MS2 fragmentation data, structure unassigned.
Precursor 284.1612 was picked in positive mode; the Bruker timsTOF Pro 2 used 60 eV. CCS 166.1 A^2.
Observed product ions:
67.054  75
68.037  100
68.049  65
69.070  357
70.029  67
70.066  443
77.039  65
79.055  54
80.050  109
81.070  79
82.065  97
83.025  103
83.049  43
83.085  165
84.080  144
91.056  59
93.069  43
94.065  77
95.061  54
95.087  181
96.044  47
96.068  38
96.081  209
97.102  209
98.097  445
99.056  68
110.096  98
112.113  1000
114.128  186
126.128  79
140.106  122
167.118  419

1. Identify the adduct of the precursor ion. [M+H]+
2. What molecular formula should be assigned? C13H21N3O4
3. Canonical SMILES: COCc1nn(CC(=O)N2CC(C)CC(C)C2)c(=O)o1
